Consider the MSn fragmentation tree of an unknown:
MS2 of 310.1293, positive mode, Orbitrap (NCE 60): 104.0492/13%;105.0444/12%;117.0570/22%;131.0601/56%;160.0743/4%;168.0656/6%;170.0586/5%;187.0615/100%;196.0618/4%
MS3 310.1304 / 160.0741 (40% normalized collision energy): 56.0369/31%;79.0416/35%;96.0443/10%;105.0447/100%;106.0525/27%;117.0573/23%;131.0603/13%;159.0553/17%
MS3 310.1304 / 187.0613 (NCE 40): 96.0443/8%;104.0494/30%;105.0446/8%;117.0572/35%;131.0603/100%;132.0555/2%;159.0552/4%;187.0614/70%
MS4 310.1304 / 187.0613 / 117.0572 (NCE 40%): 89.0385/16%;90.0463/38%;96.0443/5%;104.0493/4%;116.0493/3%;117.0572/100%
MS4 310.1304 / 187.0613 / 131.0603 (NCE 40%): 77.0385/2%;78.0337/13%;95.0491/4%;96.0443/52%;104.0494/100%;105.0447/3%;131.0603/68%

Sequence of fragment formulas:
C16H16N5O2+, minus C8H8NO2 gives C8H8N4+
C16H16N5O2+, minus C7H9NO gives C9H7N4O+, minus CN2O gives C8H7N2+
1. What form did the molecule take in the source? [M+H]+
2. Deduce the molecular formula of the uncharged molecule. C16H15N5O2
3. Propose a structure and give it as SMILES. O=C(Nc1cn[nH]c1-c1ccccn1)c1noc2c1CCCC2
